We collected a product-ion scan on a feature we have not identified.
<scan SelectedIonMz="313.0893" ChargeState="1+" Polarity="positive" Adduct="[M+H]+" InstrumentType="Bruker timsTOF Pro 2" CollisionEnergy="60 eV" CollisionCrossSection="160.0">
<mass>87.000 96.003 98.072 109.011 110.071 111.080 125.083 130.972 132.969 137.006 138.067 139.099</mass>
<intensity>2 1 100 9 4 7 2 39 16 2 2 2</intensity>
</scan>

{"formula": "C13H17ClN4OS", "smiles": "Cc1nnc(CN(C)C(=O)CCc2ccc(Cl)s2)n1C"}
